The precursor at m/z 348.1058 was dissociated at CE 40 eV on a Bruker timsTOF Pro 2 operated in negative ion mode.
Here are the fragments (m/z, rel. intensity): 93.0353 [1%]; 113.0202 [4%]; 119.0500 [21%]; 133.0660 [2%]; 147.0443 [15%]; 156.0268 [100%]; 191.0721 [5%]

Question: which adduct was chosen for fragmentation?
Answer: [M-H]-
Question: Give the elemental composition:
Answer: C18H17F2NO4
Question: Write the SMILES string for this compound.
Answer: COC(=O)C(CNC(=O)c1ccc(F)c(F)c1)Cc1ccc(O)cc1
